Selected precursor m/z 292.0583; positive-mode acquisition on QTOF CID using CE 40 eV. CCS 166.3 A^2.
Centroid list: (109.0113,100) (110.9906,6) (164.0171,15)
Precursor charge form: [M+H]+. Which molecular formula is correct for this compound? C13H13N3OS2. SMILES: CCn1ccnc1SCc1ncc(-c2cccs2)o1.
